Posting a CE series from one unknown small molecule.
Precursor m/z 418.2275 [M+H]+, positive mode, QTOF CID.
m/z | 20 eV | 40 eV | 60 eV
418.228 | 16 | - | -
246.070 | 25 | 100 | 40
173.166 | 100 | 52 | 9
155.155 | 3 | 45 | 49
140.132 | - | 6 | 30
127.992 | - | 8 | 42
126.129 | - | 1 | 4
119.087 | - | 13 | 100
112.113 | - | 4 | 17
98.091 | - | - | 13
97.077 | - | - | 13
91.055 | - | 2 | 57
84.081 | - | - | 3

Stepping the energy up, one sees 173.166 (C9H21N2O+) lose its lead to 119.087 (C9H11+).
formula	C21H31N5O2S
smiles	CC1CN(CC(C)(C)O)CCN1C(=O)Nc1nnc(C(C)(C)c2ccccc2)s1
